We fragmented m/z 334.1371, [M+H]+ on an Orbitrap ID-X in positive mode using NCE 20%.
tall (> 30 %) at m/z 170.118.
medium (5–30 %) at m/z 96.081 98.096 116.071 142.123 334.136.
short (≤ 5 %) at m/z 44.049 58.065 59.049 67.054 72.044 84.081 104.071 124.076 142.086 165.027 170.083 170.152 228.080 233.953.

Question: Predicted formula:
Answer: C14H18F3N3O3
Question: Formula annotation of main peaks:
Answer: 170.118 C9H16NO2+, 116.071 C5H10NO2+, 98.096 C6H12N+
Question: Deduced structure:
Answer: C(=O)(COCC)N1CCC(Oc2nccc(C(F)(F)F)n2)CC1
